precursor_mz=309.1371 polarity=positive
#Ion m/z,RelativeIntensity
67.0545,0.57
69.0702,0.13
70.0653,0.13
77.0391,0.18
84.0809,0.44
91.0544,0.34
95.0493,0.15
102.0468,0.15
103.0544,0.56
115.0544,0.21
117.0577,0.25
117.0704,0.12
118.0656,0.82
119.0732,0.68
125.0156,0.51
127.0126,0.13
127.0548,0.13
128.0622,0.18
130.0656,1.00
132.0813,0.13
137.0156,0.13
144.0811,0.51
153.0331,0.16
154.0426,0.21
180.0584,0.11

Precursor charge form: [M+H]+
What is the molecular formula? C16H21ClN2O2
Annotate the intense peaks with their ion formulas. 130.0656 C9H8N+; 119.0732 C8H9N+; 118.0656 C8H8N+; 103.0544 C8H7+; 67.0545 C5H7+
Are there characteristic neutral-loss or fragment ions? 125.0156 = chlorobenzyl, 91.0544 = benzyl/tropylium
How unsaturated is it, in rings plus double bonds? 7
Predicted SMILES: NC1CCCC1C(=O)N1CCOC(c2ccccc2Cl)C1
Can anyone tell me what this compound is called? 2-[2-(2-chlorophenyl)morpholine-4-carbonyl]cyclopentan-1-amine
Which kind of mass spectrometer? Bruker timsTOF Pro 2
Which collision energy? 60 eV
Collision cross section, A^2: 173.3
